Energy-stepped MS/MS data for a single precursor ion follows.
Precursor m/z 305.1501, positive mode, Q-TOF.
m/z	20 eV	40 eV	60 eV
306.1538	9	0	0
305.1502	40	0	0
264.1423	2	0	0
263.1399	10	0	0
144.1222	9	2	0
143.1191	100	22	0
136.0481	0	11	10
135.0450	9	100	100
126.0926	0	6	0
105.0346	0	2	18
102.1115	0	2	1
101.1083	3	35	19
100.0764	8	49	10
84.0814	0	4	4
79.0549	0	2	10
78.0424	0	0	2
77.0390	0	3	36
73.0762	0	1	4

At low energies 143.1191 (C7H15N2O+) dominates the spectrum; 135.0450 (C8H7O2+) does so at high energies.
{"adduct": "[M+H]+", "formula": "C16H20N2O4", "smiles": "CC(=O)N1CCCN(C(=O)Cc2ccc3c(c2)OCO3)CC1"}
